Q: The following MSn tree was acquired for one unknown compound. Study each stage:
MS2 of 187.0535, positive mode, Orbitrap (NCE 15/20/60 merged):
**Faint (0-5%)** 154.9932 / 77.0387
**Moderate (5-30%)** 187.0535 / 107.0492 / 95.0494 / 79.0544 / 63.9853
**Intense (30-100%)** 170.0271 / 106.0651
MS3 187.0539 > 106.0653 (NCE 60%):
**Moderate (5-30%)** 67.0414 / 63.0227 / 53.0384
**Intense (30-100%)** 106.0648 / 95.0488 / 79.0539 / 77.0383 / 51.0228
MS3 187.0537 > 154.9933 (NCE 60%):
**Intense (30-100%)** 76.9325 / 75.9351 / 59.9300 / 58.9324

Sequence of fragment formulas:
C7H11N2O2S+ -(H3NO2S)-> C7H8N+
Question: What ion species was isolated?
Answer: [M+H]+
Question: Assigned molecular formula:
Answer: C7H10N2O2S
Question: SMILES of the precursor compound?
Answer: NCc1ccc(S(N)(=O)=O)cc1
Question: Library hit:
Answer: mafenide
